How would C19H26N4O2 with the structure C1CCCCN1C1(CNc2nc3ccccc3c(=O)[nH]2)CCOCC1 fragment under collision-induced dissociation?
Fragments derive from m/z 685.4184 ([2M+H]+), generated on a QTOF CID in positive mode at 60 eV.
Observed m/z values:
m/z | I
--- | ---
86.0970 | 107
97.0644 | 48
162.0674 | 50
182.1538 | 332
228.1144 | 31
258.1237 | 1000
343.2134 | 215
CCS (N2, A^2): 269.4
